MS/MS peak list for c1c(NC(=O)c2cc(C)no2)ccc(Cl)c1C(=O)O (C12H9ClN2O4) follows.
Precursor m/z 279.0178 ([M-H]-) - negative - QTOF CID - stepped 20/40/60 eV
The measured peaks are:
114.0342 2
151.9919 41 C7H3ClNO-
194.0009 9
195.9809 22 C8H3ClNO3-
199.0517 100 C11H7N2O2-
279.0187 23 C12H8ClN2O4-
Ion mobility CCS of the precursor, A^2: 161.1
